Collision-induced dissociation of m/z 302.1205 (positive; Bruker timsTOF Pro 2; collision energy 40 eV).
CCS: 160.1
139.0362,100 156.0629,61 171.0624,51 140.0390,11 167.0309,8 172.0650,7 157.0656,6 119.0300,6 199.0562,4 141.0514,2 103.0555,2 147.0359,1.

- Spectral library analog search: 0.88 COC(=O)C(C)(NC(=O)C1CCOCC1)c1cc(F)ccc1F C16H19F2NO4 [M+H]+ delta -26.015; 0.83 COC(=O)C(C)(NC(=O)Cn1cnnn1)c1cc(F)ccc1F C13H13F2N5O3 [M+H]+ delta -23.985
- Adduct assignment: [M+H]+
- What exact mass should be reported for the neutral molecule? 301.1126
- Assigned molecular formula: C14H17F2NO4
- Interpret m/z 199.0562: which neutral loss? C4H9NO2
- Report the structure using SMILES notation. COC(=O)C(C)(NC(=O)C(C)OC)c1cc(F)ccc1F
